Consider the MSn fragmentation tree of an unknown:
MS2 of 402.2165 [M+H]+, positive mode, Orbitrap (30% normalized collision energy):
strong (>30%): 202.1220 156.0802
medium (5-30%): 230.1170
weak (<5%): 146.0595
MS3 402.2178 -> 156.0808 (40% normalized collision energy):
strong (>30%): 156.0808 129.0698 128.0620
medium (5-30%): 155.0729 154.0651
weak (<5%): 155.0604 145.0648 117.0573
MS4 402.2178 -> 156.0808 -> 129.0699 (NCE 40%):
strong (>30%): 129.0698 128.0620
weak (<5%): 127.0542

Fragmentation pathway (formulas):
C25H28N3O2+ -(C14H18N2O2)-> C11H10N+ -(CHN)-> C10H9+
1. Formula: C25H27N3O2
2. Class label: Amino acids, peptides, and analogues
3. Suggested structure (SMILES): CC(C)CC(C(=O)N1CCc2[nH]c3ccccc3c2C1)N1Cc2ccccc2C1=O
